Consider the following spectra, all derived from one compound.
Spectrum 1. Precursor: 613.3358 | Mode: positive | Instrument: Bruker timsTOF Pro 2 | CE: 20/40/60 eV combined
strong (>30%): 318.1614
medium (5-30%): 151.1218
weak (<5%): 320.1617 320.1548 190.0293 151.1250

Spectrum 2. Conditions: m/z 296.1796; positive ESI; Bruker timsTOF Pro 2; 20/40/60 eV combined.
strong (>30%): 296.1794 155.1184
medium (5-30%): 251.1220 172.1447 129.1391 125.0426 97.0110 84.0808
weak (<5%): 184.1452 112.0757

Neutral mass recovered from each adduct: 295.1733 from 613.3358 as [2M+Na]+, 295.1723 from 296.1796 as [M+H]+.
Formula	C15H25N3OS
Fragments	from the [2M+Na]+ precursor, 318.1614 C15H25N3NaOS+, 151.1218 C9H15N2+
Smiles	CC(CNC(=O)N1CCC(CN(C)C)C1)c1cccs1
